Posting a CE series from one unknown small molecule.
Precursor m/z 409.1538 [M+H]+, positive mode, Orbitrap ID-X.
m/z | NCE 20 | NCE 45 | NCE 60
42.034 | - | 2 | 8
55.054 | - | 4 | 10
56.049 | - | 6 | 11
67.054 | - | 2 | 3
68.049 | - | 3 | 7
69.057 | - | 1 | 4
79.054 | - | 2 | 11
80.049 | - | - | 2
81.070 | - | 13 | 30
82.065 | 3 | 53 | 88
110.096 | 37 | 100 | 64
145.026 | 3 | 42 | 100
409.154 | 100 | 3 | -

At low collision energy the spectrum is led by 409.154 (C21H21F4N2O2+); at high energy, 145.026 (C7H4F3+) takes over.
Annotated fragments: 145.026 C7H4F3+, 110.096 C7H12N+, 82.065 C5H8N+, 81.070 C6H9+, 79.054 C6H7+, 56.049 C3H6N+, 55.054 C4H7+
Neutral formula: C21H20F4N2O2
Proposed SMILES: O=C(OC1CN2CCC1CC2)N(Cc1cc(F)c(F)c(F)c1)c1cccc(F)c1
State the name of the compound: Tarafenacin
